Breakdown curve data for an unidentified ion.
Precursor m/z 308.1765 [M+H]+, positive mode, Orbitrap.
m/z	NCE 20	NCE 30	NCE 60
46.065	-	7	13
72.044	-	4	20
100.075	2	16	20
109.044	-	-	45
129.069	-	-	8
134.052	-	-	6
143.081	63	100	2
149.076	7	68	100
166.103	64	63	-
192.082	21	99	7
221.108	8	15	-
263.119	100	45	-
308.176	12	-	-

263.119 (C14H16FN2O2+) is most intense at low collision energy but is overtaken by 149.076 (C10H10F+) at high collision energy.
1. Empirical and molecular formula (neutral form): C16H22FN3O2
2. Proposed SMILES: CN(C)C(=O)CCNC(=O)N1CCCC1c1cccc(F)c1
